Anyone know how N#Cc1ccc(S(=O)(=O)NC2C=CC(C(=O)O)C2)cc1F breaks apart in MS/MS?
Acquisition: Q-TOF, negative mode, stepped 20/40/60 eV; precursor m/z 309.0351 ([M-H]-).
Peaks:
strong (>30%): 135.0369 198.9989
medium (5-30%): 115.0308 309.0358
weak (<5%): 88.0192 136.0306
Ion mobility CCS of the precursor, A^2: 165.5
